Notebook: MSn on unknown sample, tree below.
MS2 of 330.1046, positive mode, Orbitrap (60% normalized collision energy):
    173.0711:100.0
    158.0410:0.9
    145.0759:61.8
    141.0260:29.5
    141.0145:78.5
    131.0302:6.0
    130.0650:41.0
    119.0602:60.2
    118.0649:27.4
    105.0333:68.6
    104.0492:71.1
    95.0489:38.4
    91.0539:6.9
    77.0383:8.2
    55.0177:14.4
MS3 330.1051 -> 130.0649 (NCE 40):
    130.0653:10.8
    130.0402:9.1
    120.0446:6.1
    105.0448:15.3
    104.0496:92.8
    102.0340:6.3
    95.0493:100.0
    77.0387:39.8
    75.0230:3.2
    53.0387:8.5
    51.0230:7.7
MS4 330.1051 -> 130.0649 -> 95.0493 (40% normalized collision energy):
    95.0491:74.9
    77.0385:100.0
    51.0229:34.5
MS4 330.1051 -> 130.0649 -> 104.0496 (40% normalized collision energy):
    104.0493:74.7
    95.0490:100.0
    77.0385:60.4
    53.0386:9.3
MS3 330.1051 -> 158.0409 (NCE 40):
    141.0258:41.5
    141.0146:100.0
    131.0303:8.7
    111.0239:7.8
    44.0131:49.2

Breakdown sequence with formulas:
C17H14F2N3O2+ -(C10H8N2O)-> C7H6F2NO+
By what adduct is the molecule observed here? [M+H]+
Based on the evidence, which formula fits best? C17H13F2N3O2
Connectivity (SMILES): O=C(NCCc1nnc(-c2ccccc2)o1)c1ccc(F)c(F)c1
